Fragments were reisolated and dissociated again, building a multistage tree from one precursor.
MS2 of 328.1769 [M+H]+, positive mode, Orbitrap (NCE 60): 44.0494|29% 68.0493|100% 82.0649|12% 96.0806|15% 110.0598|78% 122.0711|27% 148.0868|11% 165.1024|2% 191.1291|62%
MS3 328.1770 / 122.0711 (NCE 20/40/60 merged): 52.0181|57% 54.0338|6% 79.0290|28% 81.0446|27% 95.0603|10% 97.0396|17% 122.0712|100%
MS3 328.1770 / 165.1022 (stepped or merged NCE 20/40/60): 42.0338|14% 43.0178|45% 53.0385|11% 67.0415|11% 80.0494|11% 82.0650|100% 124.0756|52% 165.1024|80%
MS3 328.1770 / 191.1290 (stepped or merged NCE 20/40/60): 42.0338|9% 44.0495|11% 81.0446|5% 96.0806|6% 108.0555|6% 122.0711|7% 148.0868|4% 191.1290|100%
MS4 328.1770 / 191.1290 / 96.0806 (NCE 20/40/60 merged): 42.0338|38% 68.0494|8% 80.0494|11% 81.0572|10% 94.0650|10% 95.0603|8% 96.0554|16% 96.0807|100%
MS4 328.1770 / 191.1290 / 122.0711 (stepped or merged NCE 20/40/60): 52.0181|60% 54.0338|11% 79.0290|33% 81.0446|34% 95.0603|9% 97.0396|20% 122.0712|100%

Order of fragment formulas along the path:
C17H22N5O2+, minus C11H14N2O2 gives C6H8N3+
C17H22N5O2+, minus C8H9N3O gives C9H13N2O+
C17H22N5O2+, minus C7H7NO2 gives C10H15N4+, minus C4H5N3 gives C6H10N+
C17H22N5O2+, minus C7H7NO2 gives C10H15N4+, minus C4H7N gives C6H8N3+
formula: C17H21N5O2
smiles: Cc1noc(C)c1CC(=O)N1CC2CN(c3cnccn3)CC2C1
